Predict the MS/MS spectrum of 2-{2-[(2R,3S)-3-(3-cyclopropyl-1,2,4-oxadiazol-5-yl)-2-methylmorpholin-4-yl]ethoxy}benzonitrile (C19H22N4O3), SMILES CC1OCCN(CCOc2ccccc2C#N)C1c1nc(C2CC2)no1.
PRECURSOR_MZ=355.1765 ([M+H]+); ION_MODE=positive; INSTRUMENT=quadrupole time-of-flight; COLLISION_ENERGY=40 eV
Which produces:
质荷比        相对强度 %
---------------------
84.0454    4
98.0610    4
99.0688    42
108.0817   2
112.0765   3
126.0922   7
146.0608   6
173.1079   2
189.1028   4
201.1035   7
215.1191   5
217.0979   6
227.1183   7
245.1288   100
